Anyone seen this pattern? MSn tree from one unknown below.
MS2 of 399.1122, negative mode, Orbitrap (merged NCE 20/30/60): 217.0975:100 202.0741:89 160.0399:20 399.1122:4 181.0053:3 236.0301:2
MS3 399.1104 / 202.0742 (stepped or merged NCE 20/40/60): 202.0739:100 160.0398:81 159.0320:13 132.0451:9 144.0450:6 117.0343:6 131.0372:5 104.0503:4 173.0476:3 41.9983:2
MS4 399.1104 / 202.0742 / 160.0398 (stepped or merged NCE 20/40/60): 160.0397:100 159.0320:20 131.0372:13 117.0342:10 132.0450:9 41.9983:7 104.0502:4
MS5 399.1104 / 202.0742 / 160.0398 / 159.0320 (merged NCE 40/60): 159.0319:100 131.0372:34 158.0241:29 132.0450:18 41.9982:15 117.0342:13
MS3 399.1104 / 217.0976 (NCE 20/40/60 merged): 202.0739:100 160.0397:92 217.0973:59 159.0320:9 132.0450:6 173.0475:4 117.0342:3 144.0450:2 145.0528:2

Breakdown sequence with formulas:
C21H20ClN2O4-, minus C10H10ClO2 gives C11H10N2O2-, minus C2H4N gives C9H6NO2-, minus H gives C9H5NO2-
C21H20ClN2O4-, minus C9H7ClO2 gives C12H13N2O2-
1. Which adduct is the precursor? [M-H]-
2. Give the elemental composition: C21H21ClN2O4
3. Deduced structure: COc1ccc2c(c1)C1(CCN(C(=O)Cc3ccc(OC)c(Cl)c3)C1)C(=O)N2
4. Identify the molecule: 1'-[2-(3-CHLORO-4-METHOXYPHENYL)ACETYL]-5-METHOXY-1,2-DIHYDROSPIRO[INDOLE-3,3'-PYRROLIDIN]-2-ONE
